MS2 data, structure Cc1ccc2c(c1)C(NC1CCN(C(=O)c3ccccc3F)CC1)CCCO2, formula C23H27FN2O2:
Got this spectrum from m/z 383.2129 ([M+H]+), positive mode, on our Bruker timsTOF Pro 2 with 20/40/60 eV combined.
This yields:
105.0707; 265 | 121.0658; 69 | 123.0252; 284 = C7H4FO+ | 131.0502; 22 | 133.0658; 36 | 133.1022; 87 | 143.0865; 24 | 145.0659; 22 | 146.0738; 117 | 161.0974; 1000 | 206.0987; 186 = C12H13FNO+ | 223.1254; 564 = C12H16FN2O+
Collision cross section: 189.9
